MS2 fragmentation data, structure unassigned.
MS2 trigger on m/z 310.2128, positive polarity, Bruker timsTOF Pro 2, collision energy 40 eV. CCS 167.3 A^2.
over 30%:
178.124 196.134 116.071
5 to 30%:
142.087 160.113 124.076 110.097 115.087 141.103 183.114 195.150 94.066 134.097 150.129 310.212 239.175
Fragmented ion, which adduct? [M+H]+
Candidate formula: C16H27N3O3
Structure, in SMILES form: CC(=O)N1CC(NC(=O)C2CCOC2C2CCN(C)CC2)C1
Molecule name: (2R,3S)-N-(1-acetylazetidin-3-yl)-2-(1-methylpiperidin-4-yl)oxolane-3-carboxamide
